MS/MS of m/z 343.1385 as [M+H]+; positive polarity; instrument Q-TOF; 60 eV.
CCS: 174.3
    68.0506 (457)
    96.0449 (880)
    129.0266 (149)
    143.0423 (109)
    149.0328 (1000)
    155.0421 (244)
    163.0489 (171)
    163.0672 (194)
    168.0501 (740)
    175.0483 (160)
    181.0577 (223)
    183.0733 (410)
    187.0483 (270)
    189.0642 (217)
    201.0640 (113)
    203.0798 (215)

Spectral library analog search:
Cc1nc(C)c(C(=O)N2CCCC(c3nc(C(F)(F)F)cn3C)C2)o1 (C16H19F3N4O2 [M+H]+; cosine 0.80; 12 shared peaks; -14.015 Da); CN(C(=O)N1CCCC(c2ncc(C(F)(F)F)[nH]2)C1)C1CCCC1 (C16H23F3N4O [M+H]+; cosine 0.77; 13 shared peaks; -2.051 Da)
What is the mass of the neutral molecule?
342.1304
Predicted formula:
C15H17F3N4O2
Which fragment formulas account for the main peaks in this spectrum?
187.0483 C8H6F3N2+, 183.0733 C9H9F2N2+, 149.0328 C5H4F3N2+, 96.0449 C5H6NO+, 68.0506 C4H6N+
Determine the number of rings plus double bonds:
8
Candidate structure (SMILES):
Cc1nc(C)c(C(=O)N2CCCC(c3ncc(C(F)(F)F)[nH]3)C2)o1
Compound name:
1-(2,4-dimethyl-1,3-oxazole-5-carbonyl)-3-[5-(trifluoromethyl)-1H-imidazol-2-yl]piperidine
